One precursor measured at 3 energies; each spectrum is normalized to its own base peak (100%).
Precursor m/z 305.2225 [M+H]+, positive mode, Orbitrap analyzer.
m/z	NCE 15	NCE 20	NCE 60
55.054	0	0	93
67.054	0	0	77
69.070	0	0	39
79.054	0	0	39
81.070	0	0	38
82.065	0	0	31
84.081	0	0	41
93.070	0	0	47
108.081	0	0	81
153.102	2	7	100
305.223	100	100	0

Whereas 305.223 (C18H29N2O2+) is the most intense fragment under gentle conditions, 153.102 (C8H13N2O+) prevails under harsh ones.
1. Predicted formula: C18H28N2O2
2. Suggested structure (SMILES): O=C(CCC1CCCCCC1)N1CCC(c2cnco2)CC1
